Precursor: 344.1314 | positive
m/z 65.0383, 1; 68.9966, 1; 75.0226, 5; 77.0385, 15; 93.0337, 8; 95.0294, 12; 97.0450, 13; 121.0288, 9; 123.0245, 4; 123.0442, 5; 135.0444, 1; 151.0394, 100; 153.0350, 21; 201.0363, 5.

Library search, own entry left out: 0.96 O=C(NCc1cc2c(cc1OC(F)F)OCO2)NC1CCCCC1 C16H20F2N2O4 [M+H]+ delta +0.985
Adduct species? [M+H]+
Molecular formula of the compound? C16H19F2NO5
Diagnostic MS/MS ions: 77.0385 = phenyl
Report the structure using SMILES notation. CC1CC(C(=O)O)CN(Cc2cc3c(cc2OC(F)F)OCO3)C1
Instrument: Bruker timsTOF Pro 2
CE: 60 eV
CCS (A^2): 173.8
